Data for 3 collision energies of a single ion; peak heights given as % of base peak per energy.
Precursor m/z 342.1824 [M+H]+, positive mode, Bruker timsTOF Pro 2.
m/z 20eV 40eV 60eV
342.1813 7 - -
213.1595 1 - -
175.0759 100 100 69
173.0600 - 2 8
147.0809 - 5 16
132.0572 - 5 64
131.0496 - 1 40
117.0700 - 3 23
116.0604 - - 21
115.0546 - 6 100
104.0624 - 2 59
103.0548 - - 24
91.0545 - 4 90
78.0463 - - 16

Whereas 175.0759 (C11H11O2+) is the most intense fragment under gentle conditions, 115.0546 (C9H7+) prevails under harsh ones.
Formula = C19H23N3O3
Name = 1-(3-cyclopropyl-4-methoxybenzoyl)-3-(3-methyl-1,2,4-oxadiazol-5-yl)piperidine
Smiles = COc1ccc(C(=O)N2CCCC(c3nc(C)no3)C2)cc1C1CC1
